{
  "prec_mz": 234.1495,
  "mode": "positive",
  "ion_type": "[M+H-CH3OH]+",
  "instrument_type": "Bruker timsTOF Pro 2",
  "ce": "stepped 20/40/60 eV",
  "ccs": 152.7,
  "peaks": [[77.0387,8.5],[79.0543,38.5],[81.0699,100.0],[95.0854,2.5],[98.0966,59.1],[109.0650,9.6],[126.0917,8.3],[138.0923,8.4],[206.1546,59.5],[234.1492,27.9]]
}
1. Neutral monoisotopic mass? 265.1678
2. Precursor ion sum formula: C14H20NO2+
3. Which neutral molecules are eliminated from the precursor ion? CO (carbon monoxide) to 206.1546
4. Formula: C15H23NO3
5. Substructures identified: ester, amide, methoxy
6. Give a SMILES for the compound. O=C(OC)C1(CNC(=O)C2CC=CCC2)CCCC1
